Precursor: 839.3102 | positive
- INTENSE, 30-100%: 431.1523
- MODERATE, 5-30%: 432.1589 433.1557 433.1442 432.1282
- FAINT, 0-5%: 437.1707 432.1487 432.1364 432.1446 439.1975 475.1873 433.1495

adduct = [2M+Na]+
formula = C22H21FN4O3
instrument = Bruker timsTOF Pro 2
collision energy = 20 eV
ccs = 281.2
